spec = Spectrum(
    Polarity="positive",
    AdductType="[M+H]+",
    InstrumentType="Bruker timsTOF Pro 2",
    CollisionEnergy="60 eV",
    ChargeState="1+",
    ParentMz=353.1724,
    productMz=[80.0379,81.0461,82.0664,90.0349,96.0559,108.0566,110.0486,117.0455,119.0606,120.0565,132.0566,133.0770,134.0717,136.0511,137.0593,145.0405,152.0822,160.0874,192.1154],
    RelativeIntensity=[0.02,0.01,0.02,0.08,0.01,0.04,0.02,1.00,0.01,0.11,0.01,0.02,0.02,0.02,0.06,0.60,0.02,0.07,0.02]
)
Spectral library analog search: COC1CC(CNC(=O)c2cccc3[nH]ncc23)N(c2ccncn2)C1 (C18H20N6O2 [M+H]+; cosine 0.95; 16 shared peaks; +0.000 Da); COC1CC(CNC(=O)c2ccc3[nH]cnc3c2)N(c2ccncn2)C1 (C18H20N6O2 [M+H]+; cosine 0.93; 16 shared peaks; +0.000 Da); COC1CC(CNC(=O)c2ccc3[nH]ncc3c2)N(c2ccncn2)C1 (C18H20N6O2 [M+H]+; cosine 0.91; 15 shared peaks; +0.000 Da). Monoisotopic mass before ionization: 352.1648. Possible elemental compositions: C18H20N6O2 (+1.0 ppm), C15H24ClF3N4 (+2.7 ppm), C23H25FS (-2.8 ppm), C13H20F4N6O (+4.7 ppm), C15H21F5N4 (-10.0 ppm); 60 CHNOPSFCl formulas within 10 ppm. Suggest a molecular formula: C18H20N6O2. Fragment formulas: 160.0874 C9H10N3+; 145.0405 C8H5N2O+; 120.0565 C6H6N3+; 117.0455 C7H5N2+; 108.0566 C5H6N3+. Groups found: amide, methoxy, pyridine, pyrrolidine, pyrimidine. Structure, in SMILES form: COC1CC(CNC(=O)c2cnc3[nH]ccc3c2)N(c2ccncn2)C1.
